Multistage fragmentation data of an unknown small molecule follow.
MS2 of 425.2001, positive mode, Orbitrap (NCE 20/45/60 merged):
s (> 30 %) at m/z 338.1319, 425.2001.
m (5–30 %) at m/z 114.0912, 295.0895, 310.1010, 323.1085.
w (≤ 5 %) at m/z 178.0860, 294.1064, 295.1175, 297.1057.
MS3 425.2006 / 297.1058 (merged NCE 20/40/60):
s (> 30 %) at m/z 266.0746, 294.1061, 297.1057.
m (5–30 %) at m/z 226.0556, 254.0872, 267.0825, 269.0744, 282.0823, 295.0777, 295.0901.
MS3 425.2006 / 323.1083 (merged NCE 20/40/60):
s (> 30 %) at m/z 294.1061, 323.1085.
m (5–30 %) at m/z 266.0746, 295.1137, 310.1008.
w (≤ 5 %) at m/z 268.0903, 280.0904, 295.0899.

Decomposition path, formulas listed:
C23H29N4O2S+, minus C6H12N2O gives C17H17N2OS+
1. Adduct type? [M+H]+
2. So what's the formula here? C23H28N4O2S
3. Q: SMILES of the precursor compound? COc1ccc(-c2nc(N3CCN(CCO)CC3)c3c4c(sc3n2)CCCC4)cc1
